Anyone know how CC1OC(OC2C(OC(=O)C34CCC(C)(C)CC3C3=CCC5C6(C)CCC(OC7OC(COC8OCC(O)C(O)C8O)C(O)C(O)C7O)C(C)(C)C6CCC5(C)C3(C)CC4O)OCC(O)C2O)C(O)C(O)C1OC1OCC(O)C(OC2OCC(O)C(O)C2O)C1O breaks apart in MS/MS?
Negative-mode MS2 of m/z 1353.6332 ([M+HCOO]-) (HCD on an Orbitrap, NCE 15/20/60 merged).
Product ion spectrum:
ions <- data.frame(m_z = c(71.0135, 73.0291, 85.0291, 101.0242, 113.0241, 115.0398, 131.0349, 143.0350),
  int = c(999, 435, 848, 404, 502, 266, 441, 301),
  assignment = c("C3H3O2-", "C3H5O2-", "C4H5O2-", "C4H5O3-", "C5H5O3-", "C5H7O3-", "C5H7O4-", "C6H7O4-"))
